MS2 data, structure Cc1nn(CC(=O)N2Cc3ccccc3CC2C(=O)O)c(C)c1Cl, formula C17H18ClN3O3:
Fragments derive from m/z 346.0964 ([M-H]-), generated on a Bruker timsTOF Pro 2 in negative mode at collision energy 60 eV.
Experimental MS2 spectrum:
high [30-100%]: 129.022 [C5H6ClN2-]
mid [5-30%]: 141.022 [C6H6ClN2-] / 176.072 [C10H10NO2-]
low [0-5%]: 105.070 [C8H9-] / 130.066 [C9H8N-]
Collision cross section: 185.2
